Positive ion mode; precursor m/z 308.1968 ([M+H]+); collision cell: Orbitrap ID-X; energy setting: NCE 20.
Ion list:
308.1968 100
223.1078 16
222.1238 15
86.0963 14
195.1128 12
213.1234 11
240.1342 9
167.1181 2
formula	C16H25N3O3
smiles	C1CCC(NC(=O)CN2C(=O)NC3(CCCCC3C)C2=O)C1
